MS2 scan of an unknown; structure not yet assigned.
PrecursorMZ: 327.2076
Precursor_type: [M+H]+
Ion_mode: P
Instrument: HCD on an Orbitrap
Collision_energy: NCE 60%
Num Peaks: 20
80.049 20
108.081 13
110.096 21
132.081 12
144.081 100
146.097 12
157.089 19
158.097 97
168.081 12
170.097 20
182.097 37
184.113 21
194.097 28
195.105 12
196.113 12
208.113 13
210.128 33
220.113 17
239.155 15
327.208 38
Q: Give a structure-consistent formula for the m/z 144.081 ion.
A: C10H10N+
Q: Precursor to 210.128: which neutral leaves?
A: C5H11NO2
Q: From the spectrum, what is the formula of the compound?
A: C20H26N2O2
Q: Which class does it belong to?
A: Alkaloids and derivatives > Ajmaline-sarpagine alkaloids
Q: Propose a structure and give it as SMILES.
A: CCC1C2CC3C4N(C)c5ccccc5C45CC(C2C5O)N3C1O
Q: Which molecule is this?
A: Aritmina
Q: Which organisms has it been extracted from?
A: Rauvolfia serpentina, Rauvolfia volkensii, Rauvolfia verticillata and 24 more
